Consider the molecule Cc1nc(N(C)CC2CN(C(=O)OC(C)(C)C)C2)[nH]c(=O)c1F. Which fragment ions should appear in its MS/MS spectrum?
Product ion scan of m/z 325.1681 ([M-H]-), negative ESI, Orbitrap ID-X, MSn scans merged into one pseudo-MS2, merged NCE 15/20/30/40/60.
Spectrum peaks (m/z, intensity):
strong (>30%): 41.9981 [CNO-] 57.0340 [C3H5O-] 251.0944 325.1671 [C15H22FN4O3-]
medium (5-30%): 73.0653 [C4H9O-] 127.0310 [C5H4FN2O-] 196.0882 225.1151
